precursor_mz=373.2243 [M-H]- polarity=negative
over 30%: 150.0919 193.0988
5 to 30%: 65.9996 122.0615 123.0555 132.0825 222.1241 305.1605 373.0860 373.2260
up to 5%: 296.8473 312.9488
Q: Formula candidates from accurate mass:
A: C20H30N4O3 (-0.6 ppm), C15H31ClN8O (+1.7 ppm), C15H30F4N4O2 (+2.9 ppm), C10H31FN10O2S (-5.5 ppm), C12H31FN6O6 (+7.1 ppm); 32 CHNOPSFCl formulas within 10 ppm
Q: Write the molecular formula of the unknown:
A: C20H30N4O3
Q: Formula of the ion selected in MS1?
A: C20H29N4O3-
Q: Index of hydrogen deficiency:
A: 8
Q: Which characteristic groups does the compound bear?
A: amide; lactam; tertiary amine; piperazine
Q: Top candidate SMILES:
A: Cc1onc(C2CCCC2)c1C(=O)NC1CC2CN(C(C)C)CCN2C1=O
Q: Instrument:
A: Bruker timsTOF Pro 2
Q: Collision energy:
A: 40 eV
Q: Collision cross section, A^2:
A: 207.2
